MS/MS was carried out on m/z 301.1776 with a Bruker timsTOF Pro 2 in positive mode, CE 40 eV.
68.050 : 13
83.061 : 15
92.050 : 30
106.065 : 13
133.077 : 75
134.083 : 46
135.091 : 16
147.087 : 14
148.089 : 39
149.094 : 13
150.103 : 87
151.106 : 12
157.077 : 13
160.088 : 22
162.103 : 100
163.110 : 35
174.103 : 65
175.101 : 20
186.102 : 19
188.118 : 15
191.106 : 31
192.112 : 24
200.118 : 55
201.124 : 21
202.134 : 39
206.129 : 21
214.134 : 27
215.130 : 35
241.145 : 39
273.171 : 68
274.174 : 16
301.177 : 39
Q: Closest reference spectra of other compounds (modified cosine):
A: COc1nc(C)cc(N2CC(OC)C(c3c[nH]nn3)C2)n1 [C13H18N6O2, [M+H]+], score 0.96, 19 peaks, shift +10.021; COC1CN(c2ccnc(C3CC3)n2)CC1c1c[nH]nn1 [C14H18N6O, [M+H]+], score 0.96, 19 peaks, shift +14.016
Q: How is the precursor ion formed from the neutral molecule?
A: [M+H]+
Q: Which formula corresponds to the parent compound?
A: C15H20N6O
Q: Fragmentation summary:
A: 200.118 C12H14N3+; 174.103 C10H12N3+; 162.103 C9H12N3+; 150.103 C8H12N3+; 133.077 C8H9N2+
Q: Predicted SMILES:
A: COC1CN(c2cc(C)nc(C3CC3)n2)CC1c1c[nH]nn1
